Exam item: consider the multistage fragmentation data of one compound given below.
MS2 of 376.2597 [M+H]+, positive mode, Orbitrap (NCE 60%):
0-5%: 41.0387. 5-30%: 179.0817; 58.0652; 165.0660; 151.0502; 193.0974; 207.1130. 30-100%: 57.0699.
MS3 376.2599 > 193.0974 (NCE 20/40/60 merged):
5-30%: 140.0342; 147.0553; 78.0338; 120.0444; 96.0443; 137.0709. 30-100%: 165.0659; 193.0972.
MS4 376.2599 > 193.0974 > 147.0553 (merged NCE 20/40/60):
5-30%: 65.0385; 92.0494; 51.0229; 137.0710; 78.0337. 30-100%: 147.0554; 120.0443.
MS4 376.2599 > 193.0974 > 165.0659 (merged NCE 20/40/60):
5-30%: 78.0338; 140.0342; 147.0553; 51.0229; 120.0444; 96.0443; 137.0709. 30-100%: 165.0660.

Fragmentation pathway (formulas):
C21H34N3O3+ -(C11H21NO)-> C10H13N2O2+ -(C2H6O)-> C8H7N2O+
C21H34N3O3+ -(C11H21NO)-> C10H13N2O2+ -(C2H4)-> C8H9N2O2+
FORMULA	C21H33N3O3
NAME	ethyl 6-[4-(3-ethyl-2-methylpentanoyl)-1,4-diazepan-1-yl]pyridine-3-carboxylate
SMILES	CCOC(=O)c1ccc(N2CCCN(C(=O)C(C)C(CC)CC)CC2)nc1
